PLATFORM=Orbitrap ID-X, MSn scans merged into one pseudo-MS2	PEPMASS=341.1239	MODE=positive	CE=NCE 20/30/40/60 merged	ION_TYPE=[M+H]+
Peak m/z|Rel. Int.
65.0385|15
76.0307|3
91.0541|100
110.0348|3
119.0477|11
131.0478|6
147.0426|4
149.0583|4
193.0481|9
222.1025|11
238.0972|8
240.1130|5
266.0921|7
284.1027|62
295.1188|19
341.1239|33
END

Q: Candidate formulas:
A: C17H16N4O4 (-1.6 ppm), C7H20ClF3N8S (-1.8 ppm), C14H25FO4S2 (-3.5 ppm), C10H16N10O2S (-3.6 ppm), C10H21FN6O2S2 (+4.3 ppm); 38 CHNOPSFCl formulas within 5 ppm
Q: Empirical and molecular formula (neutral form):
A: C17H16N4O4
Q: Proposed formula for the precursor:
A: C17H17N4O4+
Q: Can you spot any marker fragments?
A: 91.0541 = benzyl/tropylium
Q: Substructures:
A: carboxylic acid, amide, benzene ring, pyridine
Q: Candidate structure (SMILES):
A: O=C(O)CNC(=O)c1c(=O)cc(CCc2ccccc2)n2[nH]cnc12
Q: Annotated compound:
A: Enarodustat
